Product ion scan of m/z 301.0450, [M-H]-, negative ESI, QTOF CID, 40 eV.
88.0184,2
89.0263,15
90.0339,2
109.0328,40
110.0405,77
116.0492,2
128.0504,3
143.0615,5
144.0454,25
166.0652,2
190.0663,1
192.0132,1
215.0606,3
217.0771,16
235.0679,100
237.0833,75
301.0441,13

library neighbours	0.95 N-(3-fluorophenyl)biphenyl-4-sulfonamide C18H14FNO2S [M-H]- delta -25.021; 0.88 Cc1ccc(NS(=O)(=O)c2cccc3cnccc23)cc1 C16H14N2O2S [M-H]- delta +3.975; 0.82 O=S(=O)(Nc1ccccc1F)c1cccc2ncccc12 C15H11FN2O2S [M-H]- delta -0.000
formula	C15H11FN2O2S
fragments	110.0405 C6H5FN-, 89.0263 C6H3N-
rdbe	11
smiles	O=S(=O)(Nc1cccc(F)c1)c1ccc2ncccc2c1
